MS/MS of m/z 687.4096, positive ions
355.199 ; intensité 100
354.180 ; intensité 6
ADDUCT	[2M+Na]+
FORMULA	C19H28N2O3
FRAGMENTS	355.199 C19H28N2NaO3+
INSTRUMENT	Bruker timsTOF Pro 2
COLLISION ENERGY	40 eV
CCS	258.7
